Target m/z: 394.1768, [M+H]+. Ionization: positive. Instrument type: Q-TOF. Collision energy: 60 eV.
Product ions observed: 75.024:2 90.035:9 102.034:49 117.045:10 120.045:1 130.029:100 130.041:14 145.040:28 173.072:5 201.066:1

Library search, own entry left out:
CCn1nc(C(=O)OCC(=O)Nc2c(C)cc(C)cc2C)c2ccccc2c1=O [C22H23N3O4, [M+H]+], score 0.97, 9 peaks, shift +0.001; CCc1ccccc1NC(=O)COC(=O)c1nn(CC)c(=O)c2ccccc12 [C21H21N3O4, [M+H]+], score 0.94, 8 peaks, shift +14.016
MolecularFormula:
C22H23N3O4
Formula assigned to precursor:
C22H24N3O4+
Assign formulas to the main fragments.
173.072 C10H9N2O+; 145.040 C8H5N2O+; 130.029 C8H4NO+; 117.045 C7H5N2+; 102.034 C7H4N+
Which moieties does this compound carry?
ester, amide, benzene ring
SMILES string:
CCc1cccc(C)c1NC(=O)COC(=O)c1nn(CC)c(=O)c2ccccc12
